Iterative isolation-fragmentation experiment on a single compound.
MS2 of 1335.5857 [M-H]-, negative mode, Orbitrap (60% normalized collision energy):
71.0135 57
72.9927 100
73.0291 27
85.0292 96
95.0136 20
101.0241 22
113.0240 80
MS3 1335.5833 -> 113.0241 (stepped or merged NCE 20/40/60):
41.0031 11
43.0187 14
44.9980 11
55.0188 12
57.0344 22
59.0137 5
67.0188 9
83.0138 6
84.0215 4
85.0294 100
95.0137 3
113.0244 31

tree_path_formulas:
C62H95O31- -(C57H90O28)-> C5H5O3-
Question: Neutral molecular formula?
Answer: C62H96O31
Question: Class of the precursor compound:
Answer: Lipids and lipid-like molecules > Prenol lipids > Terpene glycosides
Question: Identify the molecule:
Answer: Herniariasaponin 3
Question: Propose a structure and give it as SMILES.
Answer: CC(=O)OC1C(C)OC(OC(=O)C23CCC(C)(C)CC2C2=CCC4C5(C)CC(O)C(OC6OC(C(=O)O)C(O)C(O)C6O)C(C)(C(=O)O)C5CCC4(C)C2(C)CC3)C(OC2OC(C)C(O)C(OC3OC(CO)C(O)C(O)C3O)C2O)C1OC1OC(CO)C(O)C(O)C1O
